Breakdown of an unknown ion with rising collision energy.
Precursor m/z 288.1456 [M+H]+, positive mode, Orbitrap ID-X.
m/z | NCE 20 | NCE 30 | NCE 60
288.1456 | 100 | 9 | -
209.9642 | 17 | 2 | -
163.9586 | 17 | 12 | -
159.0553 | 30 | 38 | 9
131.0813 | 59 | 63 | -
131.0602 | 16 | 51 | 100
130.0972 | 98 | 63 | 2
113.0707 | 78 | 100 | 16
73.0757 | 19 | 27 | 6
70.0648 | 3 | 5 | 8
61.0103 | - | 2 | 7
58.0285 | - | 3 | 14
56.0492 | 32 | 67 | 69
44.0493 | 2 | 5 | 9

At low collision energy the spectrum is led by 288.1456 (C14H18N5O2+); at high energy, 131.0602 (C8H7N2+) takes over.
Question: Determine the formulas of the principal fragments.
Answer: 131.0602 C8H7N2+; 130.0972 C5H12N3O+; 58.0285 C2H4NO+; 56.0492 C3H6N+
Question: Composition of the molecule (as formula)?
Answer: C14H17N5O2
Question: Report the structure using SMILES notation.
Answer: CNC(=O)NC1CN(C(=O)Cc2ccc3cn[nH]c3c2)C1
